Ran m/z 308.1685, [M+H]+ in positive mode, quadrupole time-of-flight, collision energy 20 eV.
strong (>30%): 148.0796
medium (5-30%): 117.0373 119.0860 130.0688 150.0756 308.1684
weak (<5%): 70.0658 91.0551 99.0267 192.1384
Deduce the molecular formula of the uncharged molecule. C17H25NO2S
Give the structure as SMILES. CCC(CC(=O)N(C)C1CCS(=O)CC1)c1ccccc1
